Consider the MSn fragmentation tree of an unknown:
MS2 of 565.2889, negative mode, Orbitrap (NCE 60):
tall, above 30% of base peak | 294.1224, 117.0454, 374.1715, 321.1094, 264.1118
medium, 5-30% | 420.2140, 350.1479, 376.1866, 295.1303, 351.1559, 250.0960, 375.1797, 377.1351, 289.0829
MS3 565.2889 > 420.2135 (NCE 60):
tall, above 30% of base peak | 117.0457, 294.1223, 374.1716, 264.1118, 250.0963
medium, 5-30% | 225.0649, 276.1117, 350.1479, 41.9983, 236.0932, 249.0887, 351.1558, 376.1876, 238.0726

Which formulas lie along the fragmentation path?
C28H37N8O5- -(C6H11NO3)-> C22H26N7O2-
- What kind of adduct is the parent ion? [M-H]-
- Which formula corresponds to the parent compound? C28H38N8O5
- Annotated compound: HDACs/mTOR Inhibitor 1
- Can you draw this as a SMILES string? CC1CN(C(=O)Nc2ccc(-c3nc(N4CCOCC4)c4cnn(CCCCCCC(=O)NO)c4n3)cc2)CCO1
